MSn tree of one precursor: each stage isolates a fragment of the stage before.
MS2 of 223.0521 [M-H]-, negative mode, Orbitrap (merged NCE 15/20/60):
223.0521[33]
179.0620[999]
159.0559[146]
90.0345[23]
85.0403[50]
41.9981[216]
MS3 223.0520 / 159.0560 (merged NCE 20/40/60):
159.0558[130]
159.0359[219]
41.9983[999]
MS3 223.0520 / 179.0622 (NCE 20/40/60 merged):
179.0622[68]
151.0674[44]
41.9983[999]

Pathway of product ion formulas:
C10H8FN2O3-, minus CHFO2 gives C9H7N2O-
C10H8FN2O3-, minus CO2 gives C9H8FN2O-
formula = C10H9FN2O3
smiles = O=C(O)c1cc(N2CCNC2=O)ccc1F
